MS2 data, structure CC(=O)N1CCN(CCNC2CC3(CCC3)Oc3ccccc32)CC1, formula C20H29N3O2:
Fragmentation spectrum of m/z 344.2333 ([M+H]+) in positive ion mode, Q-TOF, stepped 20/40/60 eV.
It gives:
| m/z | rel. int. |
|---|---|
| 91.055 | 25 |
| 107.050 | 26 |
| 117.070 | 8 |
| 127.054 | 9 |
| 131.049 | 74 |
| 145.065 | 12 |
| 145.102 | 10 |
| 155.118 | 10 |
| 172.145 | 36 |
| 173.097 | 100 |
Ion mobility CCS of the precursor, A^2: 181.4
